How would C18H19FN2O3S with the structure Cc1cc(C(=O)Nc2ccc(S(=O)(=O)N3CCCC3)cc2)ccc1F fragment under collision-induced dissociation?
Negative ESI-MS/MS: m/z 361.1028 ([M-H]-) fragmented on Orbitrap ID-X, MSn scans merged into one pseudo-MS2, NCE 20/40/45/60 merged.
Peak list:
41.0032 76; 41.9984 303 (CNO-)
90.0349 109 (C6H4N-); 92.0506 172 (C6H6N-)
94.0299 634; 109.0460 86 (C7H6F-)
122.0248 581; 134.0248 271
227.0752 1000; 230.0622 73
243.0700 234; 361.1027 690 (C18H18FN2O3S-)
